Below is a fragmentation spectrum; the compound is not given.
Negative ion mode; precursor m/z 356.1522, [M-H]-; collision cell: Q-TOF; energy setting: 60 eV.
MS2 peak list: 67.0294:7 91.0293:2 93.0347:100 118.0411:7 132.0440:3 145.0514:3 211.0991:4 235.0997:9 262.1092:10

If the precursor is [M-H]-, then M = 356.1522 + 1.0073 = 357.1595 Da.
53 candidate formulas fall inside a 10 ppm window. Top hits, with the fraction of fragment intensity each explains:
C21H19N5O +1.4 ppm, 100%
C18H20FN5O2 -1.8 ppm, 100%
C19H24N3O2P -3.2 ppm, 100%
Tied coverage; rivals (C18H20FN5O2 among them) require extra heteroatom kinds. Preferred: C21H19N5O, +1.4 ppm, RDBE 15.
Annotated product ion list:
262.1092 C15H12N5-, loss of C6H6O
235.0997 C14H11N4-, loss of C7H7NO
132.0440 C8H6NO-, loss of C13H12N4
93.0347 C6H5O-, loss of C15H13N5
67.0294 C3H3N2-, loss of C18H15N3O
For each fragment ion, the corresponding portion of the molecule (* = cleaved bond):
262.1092 *Cc1cccc(CNc2cncc(-n3cccn3)n2)c1
132.0440 *NCc1cccc(CO*)c1
93.0347 *Oc1ccccc1
67.0294 *n1cccn1
Annotated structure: N-{[3-(phenoxymethyl)phenyl]methyl}-6-(1H-pyrazol-1-yl)pyrazin-2-amine (C21H19N5O), c1ccc(OCc2cccc(CNc3cncc(-n4cccn4)n3)c2)cc1
